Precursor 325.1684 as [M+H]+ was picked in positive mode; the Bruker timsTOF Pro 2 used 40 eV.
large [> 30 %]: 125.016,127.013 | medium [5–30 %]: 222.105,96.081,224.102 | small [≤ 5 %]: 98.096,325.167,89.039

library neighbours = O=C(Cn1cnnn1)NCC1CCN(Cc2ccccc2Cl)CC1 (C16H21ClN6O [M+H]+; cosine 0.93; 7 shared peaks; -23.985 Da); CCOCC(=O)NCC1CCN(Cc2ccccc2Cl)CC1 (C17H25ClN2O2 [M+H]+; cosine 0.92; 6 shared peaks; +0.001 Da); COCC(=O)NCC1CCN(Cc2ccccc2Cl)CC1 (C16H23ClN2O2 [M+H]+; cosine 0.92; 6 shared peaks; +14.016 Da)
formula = C17H25ClN2O2
precursor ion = C17H26ClN2O2+
groups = amide; methoxy; tertiary amine; benzene ring; piperidine; aryl chloride
smiles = COCCC(=O)NCC1CCN(Cc2ccccc2Cl)CC1
